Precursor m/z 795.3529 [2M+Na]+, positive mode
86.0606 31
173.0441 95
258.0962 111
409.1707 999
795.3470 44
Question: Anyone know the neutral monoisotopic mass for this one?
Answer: 386.1815
Question: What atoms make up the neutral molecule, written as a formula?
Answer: C17H22N8O3
Question: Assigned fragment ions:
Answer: 409.1707 C17H22N8NaO3+; 258.0962 C10H13N5NaO2+; 86.0606 C4H8NO+
Question: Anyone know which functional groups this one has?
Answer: urea; morpholine; pyrazole
Question: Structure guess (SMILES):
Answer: CC(C)n1ccc(NC(=O)N2CCOCC2c2noc(-c3cnn(C)c3)n2)n1
Question: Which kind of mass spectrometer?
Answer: Bruker timsTOF Pro 2
Question: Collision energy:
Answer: 20/40/60 eV combined
Question: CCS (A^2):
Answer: 274.0
